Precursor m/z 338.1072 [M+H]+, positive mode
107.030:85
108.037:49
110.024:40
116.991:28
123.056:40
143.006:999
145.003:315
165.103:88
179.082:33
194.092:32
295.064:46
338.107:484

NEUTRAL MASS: 337.0993
CANDIDATE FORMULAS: C12H18F2N3O4P (-1.1 ppm), C16H17ClFN3O2 (+1.8 ppm), C9H22ClFN3O5P (+8.8 ppm), C11H15ClF3N7 (-9.0 ppm); 73 CHNOPSFCl formulas within 10 ppm
FORMULA: C16H17ClFN3O2
SMILES: Cc1cc(C(=O)N2CCN(Cc3c(F)cccc3Cl)CC2)no1
INSTRUMENT: Bruker timsTOF Pro 2
COLLISION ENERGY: 20/40/60 eV combined
CCS: 177.3
